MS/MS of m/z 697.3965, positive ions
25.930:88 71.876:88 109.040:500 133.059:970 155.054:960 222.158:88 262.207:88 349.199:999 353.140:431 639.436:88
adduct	[2M+H]+
formula	C21H24N4O
fragments	349.199 C21H25N4O+; 109.040 C5H5N2O+
smiles	Cc1n[nH]cc1CNC(=O)N1CCC(c2cccc3ccccc23)CC1
name	N-[(3-methyl-1H-pyrazol-4-yl)methyl]-4-(naphthalen-1-yl)piperidine-1-carboxamide
instrument	Bruker timsTOF Pro 2
collision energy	60 eV
ccs	253.8
